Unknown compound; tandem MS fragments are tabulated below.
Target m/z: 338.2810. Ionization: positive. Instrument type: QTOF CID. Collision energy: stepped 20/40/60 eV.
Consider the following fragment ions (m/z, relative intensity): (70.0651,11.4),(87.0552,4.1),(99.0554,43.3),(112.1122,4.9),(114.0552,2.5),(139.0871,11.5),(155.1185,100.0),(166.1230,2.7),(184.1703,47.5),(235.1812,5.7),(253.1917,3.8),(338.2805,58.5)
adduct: [M+H]+
neutral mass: 337.2729
fragments: 235.1812 C14H23N2O+, 184.1703 C11H22NO+, 155.1185 C8H15N2O+, 139.0871 C7H11N2O+, 112.1122 C7H14N+, 99.0554 C4H7N2O+, 87.0552 C3H7N2O+, 70.0651 C4H8N+
formula: C19H35N3O2
name: 2-(2-hydroxy-2-methylcyclohexyl)-N-[2-(2-methylpyrrolidin-1-yl)ethyl]pyrrolidine-1-carboxamide
smiles: CC1CCCN1CCNC(=O)N1CCCC1C1CCCCC1(C)O
